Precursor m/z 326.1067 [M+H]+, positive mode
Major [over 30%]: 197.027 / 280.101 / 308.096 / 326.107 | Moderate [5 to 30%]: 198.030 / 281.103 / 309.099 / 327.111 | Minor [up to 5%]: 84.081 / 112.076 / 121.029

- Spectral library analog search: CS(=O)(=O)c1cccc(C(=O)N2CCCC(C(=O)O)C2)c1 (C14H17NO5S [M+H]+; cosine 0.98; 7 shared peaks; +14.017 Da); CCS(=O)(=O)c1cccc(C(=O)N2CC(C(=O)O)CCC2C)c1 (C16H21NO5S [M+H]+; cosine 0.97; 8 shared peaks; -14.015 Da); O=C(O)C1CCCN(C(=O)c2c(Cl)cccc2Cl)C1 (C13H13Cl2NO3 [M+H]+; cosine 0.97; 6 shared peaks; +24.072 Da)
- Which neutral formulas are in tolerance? C15H19NO5S (+3.2 ppm), C12H18ClF2N3O3 (-3.2 ppm), C14H22Cl2FNO2 (-5.3 ppm); 55 CHNOPSFCl formulas within 10 ppm
- What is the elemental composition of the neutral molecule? C15H19NO5S
- Assign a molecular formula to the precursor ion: C15H20NO5S+
- MS2 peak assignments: 308.096 C15H18NO4S+, 280.101 C14H18NO3S+, 197.027 C9H9O3S+
- Can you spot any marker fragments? 84.081 = tetrahydropyridinium (piperidine type)
- Structure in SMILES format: CCS(=O)(=O)c1ccc(C(=O)N2CCCC(C(=O)O)C2)cc1
- Instrument: Bruker timsTOF Pro 2
- Energy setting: 20 eV
